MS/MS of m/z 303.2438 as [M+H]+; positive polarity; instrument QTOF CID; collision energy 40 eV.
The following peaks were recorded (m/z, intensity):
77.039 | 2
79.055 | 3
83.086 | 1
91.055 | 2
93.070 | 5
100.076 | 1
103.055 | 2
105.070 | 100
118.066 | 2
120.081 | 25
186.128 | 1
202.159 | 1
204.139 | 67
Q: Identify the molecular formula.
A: C19H30N2O
Q: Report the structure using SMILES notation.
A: CC(NCc1ccccc1CN1CCC(O)CC1)C1CCC1
